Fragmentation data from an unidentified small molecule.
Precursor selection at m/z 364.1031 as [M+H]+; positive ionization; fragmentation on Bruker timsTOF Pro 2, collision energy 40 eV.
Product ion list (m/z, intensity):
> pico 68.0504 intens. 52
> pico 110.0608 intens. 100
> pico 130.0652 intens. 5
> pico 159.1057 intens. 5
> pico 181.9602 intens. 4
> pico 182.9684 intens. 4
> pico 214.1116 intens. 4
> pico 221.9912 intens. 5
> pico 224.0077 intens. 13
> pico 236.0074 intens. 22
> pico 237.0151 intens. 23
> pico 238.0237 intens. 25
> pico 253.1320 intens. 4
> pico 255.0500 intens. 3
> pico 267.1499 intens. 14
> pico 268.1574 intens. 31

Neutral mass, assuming [M+H]+: 364.1031 - 1.0073 = 363.0958 Da.
Allowing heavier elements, C17H22BrN3O fits at +3.3 ppm (RDBE 8).
Fragment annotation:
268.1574 C17H20N2O+, loss of BrH3N
267.1499 C17H19N2O+, loss of BrH4N
238.0237 C11H13BrN+, loss of C6H10N2O
237.0151 C11H12BrN+, loss of C6H11N2O
236.0074 C11H11BrN+, loss of C6H12N2O
224.0077 C10H11BrN+, loss of C7H12N2O
130.0652 C9H8N+, loss of C8H15BrN2O
110.0608 C6H8NO+, loss of C11H15BrN2
68.0504 C4H6N+, loss of C13H17BrN2O
Each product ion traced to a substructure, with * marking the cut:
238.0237 *CC1CCN(c2ccc(Br)cc2)C1
237.0151 *CC1CCN(c2ccc(Br)cc2)C1
236.0074 *CC1CCN(c2ccc(Br)cc2)C1
224.0077 *C1CCN(c2ccc(Br)cc2)C1
Final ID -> C1(CNCc2c(C)noc2C)CCN(c2ccc(Br)cc2)C1 | C17H22BrN3O
